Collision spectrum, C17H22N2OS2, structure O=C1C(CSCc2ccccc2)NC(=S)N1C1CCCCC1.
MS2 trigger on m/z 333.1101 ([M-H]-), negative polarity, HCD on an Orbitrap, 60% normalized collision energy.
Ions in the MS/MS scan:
-----
(57.9750 m/z, 100);
(83.9905 m/z, 8);
(112.9805 m/z, 2);
(123.0264 m/z, 41);
(196.0657 m/z, 2);
(209.0739 m/z, 6)
-----
